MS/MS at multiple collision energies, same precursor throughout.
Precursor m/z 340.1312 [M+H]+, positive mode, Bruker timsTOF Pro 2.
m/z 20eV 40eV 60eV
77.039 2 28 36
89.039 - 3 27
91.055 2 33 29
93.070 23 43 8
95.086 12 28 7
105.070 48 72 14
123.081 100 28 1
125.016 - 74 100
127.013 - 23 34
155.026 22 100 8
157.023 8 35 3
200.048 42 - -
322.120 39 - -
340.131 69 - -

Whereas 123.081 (C8H11O+) is the most intense fragment under gentle conditions, 125.016 (C7H6Cl+) prevails under harsh ones.
Question: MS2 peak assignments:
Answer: 322.120 C17H21ClNO3+; 200.048 C9H11ClNO2+; 155.026 C8H8ClO+; 125.016 C7H6Cl+; 123.081 C8H11O+; 105.070 C8H9+; 95.086 C7H11+; 93.070 C7H9+
Question: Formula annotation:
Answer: C17H22ClNO4
Question: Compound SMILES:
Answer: Cc1cc(Cl)ccc1OCC(=O)NC1CC(O)C12CCOCC2
